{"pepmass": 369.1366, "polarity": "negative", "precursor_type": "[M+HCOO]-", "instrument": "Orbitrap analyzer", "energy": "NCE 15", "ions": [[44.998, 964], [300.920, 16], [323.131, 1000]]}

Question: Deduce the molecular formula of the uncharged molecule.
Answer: C18H17FN4O
Question: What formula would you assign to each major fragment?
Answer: 323.131 C18H16FN4O-
Question: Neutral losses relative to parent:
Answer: CH2O2 (formic acid from the adduct) to 323.131
Question: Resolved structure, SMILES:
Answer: Cn1nc(-c2ccccn2)cc1CNC(=O)Cc1ccc(F)cc1
